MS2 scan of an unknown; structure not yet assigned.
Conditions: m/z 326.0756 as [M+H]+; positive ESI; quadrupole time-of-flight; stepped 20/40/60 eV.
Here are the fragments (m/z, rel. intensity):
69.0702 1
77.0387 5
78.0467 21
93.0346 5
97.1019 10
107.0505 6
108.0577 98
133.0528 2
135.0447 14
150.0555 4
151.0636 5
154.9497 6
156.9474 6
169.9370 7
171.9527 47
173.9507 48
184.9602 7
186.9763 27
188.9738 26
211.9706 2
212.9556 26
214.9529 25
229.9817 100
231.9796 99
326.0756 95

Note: [M+H]+ assumed; M = 326.0756 - 1.0073 = 325.0683 Da.
The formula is C15H20BrNO2 (+1.8 ppm, RDBE 6).
Consistent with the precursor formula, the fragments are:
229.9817 C8H9BrNO2+, loss of C7H12
212.9556 C8H6BrO2+, loss of C7H15N
186.9763 C7H8BrO+, loss of C8H13NO
171.9527 C6H5BrO+, loss of C9H16NO
108.0577 C7H8O+, loss of C8H13BrNO
Annotated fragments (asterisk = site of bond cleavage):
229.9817 *NC(=O)c1cc(OC)ccc1Br
212.9556 *C(=O)c1cc(OC)ccc1Br
186.9763 *c1cc(OC)ccc1Br
171.9527 *Oc1ccc(Br)c(*)c1
Spectrum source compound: COc1ccc(Br)c(C(=O)NC2CCC(C)CC2)c1, C15H20BrNO2.
Exact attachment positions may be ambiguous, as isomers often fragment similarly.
